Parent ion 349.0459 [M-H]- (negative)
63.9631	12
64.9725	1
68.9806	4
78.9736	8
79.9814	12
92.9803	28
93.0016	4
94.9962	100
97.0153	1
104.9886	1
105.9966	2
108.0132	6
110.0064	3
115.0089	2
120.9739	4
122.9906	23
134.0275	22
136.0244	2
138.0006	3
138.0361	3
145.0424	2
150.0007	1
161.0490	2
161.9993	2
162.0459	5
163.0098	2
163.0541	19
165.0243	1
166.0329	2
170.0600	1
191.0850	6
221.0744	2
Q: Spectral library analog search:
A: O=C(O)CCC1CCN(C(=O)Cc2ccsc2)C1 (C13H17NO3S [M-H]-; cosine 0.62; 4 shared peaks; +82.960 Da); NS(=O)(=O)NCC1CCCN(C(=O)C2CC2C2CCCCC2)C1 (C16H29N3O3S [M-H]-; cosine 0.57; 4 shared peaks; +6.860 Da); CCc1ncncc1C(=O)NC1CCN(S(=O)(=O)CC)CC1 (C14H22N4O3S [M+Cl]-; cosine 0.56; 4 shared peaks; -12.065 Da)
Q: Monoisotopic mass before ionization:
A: 350.0526
Q: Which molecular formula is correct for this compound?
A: C13H19ClN2O3S2
Q: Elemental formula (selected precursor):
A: C13H18ClN2O3S2-
Q: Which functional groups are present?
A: amide; sulfonamide; piperidine; thiophene; aryl chloride
Q: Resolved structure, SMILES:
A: CCS(=O)(=O)NC1CCN(C(=O)Cc2ccc(Cl)s2)CC1
Q: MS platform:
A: Bruker timsTOF Pro 2
Q: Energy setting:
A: 60 eV
Q: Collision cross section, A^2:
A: 184.5
